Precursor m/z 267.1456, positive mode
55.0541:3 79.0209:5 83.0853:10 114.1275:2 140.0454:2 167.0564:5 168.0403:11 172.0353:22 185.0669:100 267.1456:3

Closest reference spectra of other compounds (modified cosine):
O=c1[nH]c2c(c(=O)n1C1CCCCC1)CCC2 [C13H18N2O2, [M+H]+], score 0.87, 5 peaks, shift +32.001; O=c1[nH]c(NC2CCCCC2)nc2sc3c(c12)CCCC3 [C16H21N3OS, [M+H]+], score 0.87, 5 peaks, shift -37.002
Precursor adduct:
[M+H]+
Possible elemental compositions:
C12H18N4O3 (+1.6 ppm), C10H20F2N4S (+2.4 ppm), C12H26O2S2 (+3.4 ppm), C10H23N2O4P (-4.6 ppm), C7H19ClN8O (+4.8 ppm); 6 CHNOPSFCl formulas within 5 ppm
Molecular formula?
C12H18N4O3
Deduce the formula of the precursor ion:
C12H19N4O3+
2D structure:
CN(C(=O)c1[nH]c(=O)[nH]c(=O)c1N)C1CCCCC1
Which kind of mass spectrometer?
Orbitrap ID-X
Which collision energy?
NCE 20
